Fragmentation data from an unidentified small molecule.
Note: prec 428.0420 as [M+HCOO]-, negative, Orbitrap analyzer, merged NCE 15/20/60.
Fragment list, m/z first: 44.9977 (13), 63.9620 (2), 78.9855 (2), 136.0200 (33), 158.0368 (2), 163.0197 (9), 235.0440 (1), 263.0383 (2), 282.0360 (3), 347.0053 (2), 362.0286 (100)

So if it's [M+HCOO]-, the molecule itself is 428.0420 - 44.9982 = 383.0438 Da.
Candidates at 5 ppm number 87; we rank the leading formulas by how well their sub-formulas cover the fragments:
C17H12F3NO4S -0.3 ppm, 100%
C15H9N7O4S +0.3 ppm, 100%
C11H14FN3O9S +0.8 ppm, 100%
C13H11F2N7OS2 +0.9 ppm, 100%
Coverage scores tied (C17H12F3NO4S, C15H9N7O4S); formula set to C17H12F3NO4S (-0.3 ppm, RDBE 11).
What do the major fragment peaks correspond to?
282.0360 C16H6F2NO2-, loss of C2H7FO4S
163.0197 C9H4FO2-, loss of C9H9F2NO4S
136.0200 C7H3FNO-, loss of C11H10F2O5S
Which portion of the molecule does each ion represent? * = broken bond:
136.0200 *Oc1cc(F)cc(C#N)c1
So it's CS(=O)(=O)c1ccc(Oc2cc(F)cc(C#N)c2)c2c1C(O)C(F)(F)C2, which fits C17H12F3NO4S.
Can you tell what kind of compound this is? Ethers
